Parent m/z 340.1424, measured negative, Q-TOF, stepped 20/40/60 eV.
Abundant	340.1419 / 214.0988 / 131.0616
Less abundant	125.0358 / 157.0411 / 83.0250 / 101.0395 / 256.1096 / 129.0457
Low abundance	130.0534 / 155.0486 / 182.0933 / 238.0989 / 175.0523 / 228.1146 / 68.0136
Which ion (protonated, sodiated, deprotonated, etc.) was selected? [M-H]-. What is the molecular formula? C17H19N5O3. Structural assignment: Cc1nnc(C2CN(C(=O)Cc3n[nH]c4ccccc34)CC(C)O2)o1.
